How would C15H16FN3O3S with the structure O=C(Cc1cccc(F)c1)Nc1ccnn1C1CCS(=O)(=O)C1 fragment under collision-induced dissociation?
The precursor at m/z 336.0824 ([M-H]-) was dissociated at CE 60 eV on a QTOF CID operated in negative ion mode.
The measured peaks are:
82.0408; 155 C3H4N3- / 108.0200; 188 C4H2N3O- / 109.0460; 47 C7H6F- / 115.0195; 112 C8H3O- / 135.0253; 999 C8H4FO-
CCS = 184.2
